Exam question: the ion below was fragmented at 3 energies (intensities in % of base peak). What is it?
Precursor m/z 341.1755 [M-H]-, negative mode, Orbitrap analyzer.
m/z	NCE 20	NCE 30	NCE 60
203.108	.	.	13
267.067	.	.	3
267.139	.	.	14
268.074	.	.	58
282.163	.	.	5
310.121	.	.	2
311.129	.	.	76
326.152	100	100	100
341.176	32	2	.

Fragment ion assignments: 326.152 C20H22O4-; 311.129 C19H19O4-; 268.074 C16H12O4-; 267.139 C18H19O2-; 203.108 C13H15O2-
Based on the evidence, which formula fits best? C21H26O4
Any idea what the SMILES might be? COc1c(C(C)C)cc(O)c2c1CCC1C3=C(CCC21C)C(=O)OC3
Compound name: Neotriptophenolide
